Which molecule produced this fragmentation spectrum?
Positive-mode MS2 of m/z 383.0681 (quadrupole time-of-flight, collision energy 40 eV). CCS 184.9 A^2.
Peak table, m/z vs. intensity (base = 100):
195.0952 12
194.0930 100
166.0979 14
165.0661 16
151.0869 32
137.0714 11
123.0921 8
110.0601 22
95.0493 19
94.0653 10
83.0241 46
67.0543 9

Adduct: [M+H]+
Formula: C16H16Cl2N4O3
Groups: amide; benzene ring; piperidine; aryl chloride
Smiles: Cc1noc(C2CCCN(C(=O)C(=O)Nc3cccc(Cl)c3Cl)C2)n1
